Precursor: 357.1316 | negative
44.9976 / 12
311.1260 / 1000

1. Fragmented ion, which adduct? [M+HCOO]-
2. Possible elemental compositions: C15H16N6O2 (-0.2 ppm), C17H19F3O2 (-1.0 ppm), C12H25FN2O2S2 (-2.4 ppm), C12H17FN6O3 (-3.9 ppm), C14H20N2O6 (+4.0 ppm); 23 CHNOPSFCl formulas within 5 ppm
3. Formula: C15H16N6O2
4. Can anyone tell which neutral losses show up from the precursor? CH2O2 (formic acid from the adduct) to 311.1260
5. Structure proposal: Cc1nccn1-c1cc(NCCNC(=O)c2ccco2)ncn1
6. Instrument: Orbitrap ID-X
7. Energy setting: 15% (normalized)
